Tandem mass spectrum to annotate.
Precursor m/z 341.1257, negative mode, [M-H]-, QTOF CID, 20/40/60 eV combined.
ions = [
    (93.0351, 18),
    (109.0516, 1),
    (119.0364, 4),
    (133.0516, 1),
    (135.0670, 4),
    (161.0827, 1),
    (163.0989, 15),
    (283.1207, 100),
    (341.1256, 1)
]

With [M-H]- as the ion type, we get M = 341.1257 + 1.0073 = 342.1330.
My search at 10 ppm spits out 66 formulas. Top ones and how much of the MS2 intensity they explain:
C17H18N4O4 +0.5 ppm, 100%
C10H18N10O2S -1.5 ppm, 100%
C14H19FN4O5 -2.8 ppm, 100%
C12H19ClN8O2 +3.0 ppm, 100%
C16H22O8 +4.4 ppm, 100%
Tied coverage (C17H18N4O4 / C16H22O8). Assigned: C17H18N4O4 | +0.5 ppm | RDBE 11
Observed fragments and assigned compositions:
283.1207 C15H15N4O2-, loss of C2H2O2
163.0989 C8H11N4-, loss of C9H6O4
135.0670 C6H7N4-, loss of C11H10O4
119.0364 C5H3N4-, loss of C12H14O4
93.0351 C6H5O-, loss of C11H12N4O3
Everything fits 2-(4-{[4-(pyrrolidin-1-yl)pyrimidin-5-yl]carbamoyl}phenoxy)acetic acid, C17H18N4O4, SMILES O=C(O)COc1ccc(C(=O)Nc2cncnc2N2CCCC2)cc1.
